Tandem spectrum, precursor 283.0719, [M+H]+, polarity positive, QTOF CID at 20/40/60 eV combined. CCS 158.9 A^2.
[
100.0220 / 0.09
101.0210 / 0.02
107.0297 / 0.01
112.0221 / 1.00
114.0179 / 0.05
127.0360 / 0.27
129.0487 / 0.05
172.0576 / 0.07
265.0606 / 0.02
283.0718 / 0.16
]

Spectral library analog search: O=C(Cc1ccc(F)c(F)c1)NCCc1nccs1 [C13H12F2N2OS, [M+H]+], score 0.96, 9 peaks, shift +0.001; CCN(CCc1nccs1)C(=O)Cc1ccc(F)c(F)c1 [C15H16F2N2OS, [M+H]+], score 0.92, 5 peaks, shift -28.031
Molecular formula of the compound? C13H12F2N2OS
Substructures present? amide; benzene ring; thiazole; aryl fluoride
Best-matching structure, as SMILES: O=C(Cc1c(F)cccc1F)NCCc1nccs1
